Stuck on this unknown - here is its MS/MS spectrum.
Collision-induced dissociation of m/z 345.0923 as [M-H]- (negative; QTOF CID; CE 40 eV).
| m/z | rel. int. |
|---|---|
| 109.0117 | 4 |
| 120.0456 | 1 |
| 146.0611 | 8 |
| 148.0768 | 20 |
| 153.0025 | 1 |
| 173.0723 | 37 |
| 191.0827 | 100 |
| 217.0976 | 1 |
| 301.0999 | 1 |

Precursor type [M-H]-; M(neutral) = 345.0923 + 1.0073 = 346.0996 Da.
Elemental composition C17H18N2O4S (+2.5 ppm, RDBE 10), picked from 94 formulas within 10 ppm.
Breaking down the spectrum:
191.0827 C10H11N2O2-, loss of C7H6O2S
173.0723 C10H9N2O-, loss of C7H8O3S
148.0768 C9H10NO-, loss of C8H7NO3S
146.0611 C9H8NO-, loss of C8H9NO3S
109.0117 C6H5S-, loss of C11H12N2O4
Here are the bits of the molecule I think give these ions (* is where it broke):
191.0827 *NC(=O)c1cc2c([nH]c1=O)CCCC2
148.0768 *c1cc2c([nH]c1=O)CCCC2
146.0611 *c1cc2c([nH]c1=O)CCCC2
109.0117 *CC(*)c1cccs1
Everything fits O=C(O)CC(NC(=O)c1cc2c([nH]c1=O)CCCC2)c1cccs1, a C17H18N2O4S molecule.
